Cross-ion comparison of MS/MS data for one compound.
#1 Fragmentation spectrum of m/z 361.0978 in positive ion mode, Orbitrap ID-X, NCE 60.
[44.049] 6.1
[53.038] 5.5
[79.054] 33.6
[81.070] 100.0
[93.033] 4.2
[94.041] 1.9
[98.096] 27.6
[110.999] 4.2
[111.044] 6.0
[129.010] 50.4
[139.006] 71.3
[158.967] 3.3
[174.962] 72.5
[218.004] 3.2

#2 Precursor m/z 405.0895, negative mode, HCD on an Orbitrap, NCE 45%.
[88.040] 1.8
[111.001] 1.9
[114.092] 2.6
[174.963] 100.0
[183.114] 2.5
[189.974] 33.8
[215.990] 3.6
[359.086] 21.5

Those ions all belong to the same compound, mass 360.0905 from 361.0978 as [M+H]+, 360.0913 from 405.0895 as [M+HCOO]-.
1. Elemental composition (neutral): C15H21ClN2O4S
2. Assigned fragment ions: from the [M+H]+ precursor, 174.962 C6H4ClO2S+, 98.096 C6H12N+, 81.070 C6H9+, 79.054 C6H7+, 44.049 C2H6N+
3. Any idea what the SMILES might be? CC(NS(=O)(=O)c1ccc(Cl)cc1)C(=O)NCC1(O)CCCC1
